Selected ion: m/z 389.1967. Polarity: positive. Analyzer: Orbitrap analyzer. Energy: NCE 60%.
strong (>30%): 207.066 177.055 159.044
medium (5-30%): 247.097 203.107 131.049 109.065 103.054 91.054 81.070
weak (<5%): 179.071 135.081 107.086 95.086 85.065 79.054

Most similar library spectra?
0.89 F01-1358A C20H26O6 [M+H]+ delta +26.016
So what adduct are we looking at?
[M+H]+
Molecular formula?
C22H28O6
Class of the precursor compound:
Lipids and lipid-like molecules > Prenol lipids > Terpene lactones
Structure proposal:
COc1c(C)c2c(c(O)c1CC=C(C)CCC=C(C)CCC(=O)O)C(=O)OC2
Common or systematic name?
Mycophenolic acid IV
